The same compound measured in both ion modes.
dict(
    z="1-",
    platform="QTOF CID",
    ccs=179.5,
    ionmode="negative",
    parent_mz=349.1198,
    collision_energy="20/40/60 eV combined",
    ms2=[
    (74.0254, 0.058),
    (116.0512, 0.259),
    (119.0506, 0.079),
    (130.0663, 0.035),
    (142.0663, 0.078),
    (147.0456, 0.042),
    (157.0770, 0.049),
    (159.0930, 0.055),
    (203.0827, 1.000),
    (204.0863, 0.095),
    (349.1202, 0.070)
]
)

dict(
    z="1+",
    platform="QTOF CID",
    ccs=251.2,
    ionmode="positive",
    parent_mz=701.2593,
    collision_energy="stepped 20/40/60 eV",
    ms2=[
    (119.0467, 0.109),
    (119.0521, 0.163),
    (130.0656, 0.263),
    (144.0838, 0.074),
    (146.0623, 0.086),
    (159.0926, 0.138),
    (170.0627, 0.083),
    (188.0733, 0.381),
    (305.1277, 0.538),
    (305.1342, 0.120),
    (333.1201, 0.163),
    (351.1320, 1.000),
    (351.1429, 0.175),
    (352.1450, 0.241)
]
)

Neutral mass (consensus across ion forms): 350.1271 from 349.1198 as [M-H]-, 350.1260 from 701.2593 as [2M+H]+
Question: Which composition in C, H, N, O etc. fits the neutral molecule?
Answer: C20H18N2O4
Question: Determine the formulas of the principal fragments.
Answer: from the [M-H]- precursor, 203.0827 C11H11N2O2-, 142.0663 C10H8N-, 119.0506 C8H7O-, 116.0512 C8H6N-, 74.0254 C2H4NO2-
Question: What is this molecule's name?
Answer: 2-[(2,3-dihydro-1-benzofuran-3-yl)formamido]-3-(1H-indol-3-yl)propanoic acid
Question: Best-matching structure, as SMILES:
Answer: O=C(O)C(Cc1c[nH]c2ccccc12)NC(=O)C1COc2ccccc21
